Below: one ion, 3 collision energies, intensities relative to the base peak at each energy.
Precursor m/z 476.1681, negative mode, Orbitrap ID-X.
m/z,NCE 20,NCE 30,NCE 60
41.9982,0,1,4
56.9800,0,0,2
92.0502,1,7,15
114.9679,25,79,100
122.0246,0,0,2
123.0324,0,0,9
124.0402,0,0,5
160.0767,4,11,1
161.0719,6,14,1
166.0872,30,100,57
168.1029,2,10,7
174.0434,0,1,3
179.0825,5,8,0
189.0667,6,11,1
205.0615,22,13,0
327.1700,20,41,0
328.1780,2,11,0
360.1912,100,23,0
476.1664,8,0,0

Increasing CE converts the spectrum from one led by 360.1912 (C19H26N3O4-) to one led by 114.9679 (C4H3S2-).
- Selected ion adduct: [M-H]-
- Label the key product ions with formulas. 360.1912 C19H26N3O4-; 327.1700 C19H23N2O3-; 189.0667 C10H9N2O2-; 166.0872 C9H12NO2-; 161.0719 C9H9N2O-; 160.0767 C10H10NO-; 114.9679 C4H3S2-; 92.0502 C6H6N-
- Molecular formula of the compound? C23H31N3O4S2
- Annotated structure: CNC(=O)C(Cc1ccccc1)NC(=O)C(CC(C)C)C(CSc1cccs1)C(=O)NO
- Exam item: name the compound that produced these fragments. batimastat
